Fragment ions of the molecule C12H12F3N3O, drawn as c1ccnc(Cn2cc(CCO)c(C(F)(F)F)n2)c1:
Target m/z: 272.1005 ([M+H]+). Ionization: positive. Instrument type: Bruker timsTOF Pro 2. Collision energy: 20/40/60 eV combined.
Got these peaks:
mass/charge,Abundance,label
65.0391,14,
92.0502,100,
212.0825,18,C12H10N3O+
232.0888,5,C12H11FN3O+
234.0839,7,C12H10F2N3+
252.0945,8,C12H12F2N3O+
254.0906,37,C12H11F3N3+
272.1011,84,C12H13F3N3O+
